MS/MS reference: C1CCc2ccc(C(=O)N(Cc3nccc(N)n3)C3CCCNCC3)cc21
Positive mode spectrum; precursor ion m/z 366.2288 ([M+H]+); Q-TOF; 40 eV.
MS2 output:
145.065(1.00)
98.097(0.81)
117.070(0.10)
251.131(0.07)
269.139(0.06)
115.055(0.03)
Collision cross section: 193.5
